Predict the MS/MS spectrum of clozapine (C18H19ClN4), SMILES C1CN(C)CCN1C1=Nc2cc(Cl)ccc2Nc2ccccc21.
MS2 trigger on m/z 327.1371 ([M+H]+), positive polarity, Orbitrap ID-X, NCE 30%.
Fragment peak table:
high (over 30%):
270.080
mid (5 to 30%):
84.080 / 327.138 / 296.096
low (up to 5%):
227.037
